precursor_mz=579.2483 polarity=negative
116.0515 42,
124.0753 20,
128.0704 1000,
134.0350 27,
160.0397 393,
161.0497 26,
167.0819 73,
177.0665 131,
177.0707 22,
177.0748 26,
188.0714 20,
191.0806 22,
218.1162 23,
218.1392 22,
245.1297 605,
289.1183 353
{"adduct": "[2M-H]-", "formula": "C15H18N2O4", "fragments": "245.1297 C14H17N2O2-, 160.0397 C9H6NO2-, 128.0704 C6H10NO2-", "groups": "carboxylic acid; amide; benzene ring; piperidine", "smiles": "O=C(NCC(=O)N1CCC(C(=O)O)CC1)c1ccccc1", "name": "1-[2-(phenylformamido)acetyl]piperidine-4-carboxylic acid", "instrument": "Bruker timsTOF Pro 2", "collision_energy": "60 eV", "ccs": "240.2"}
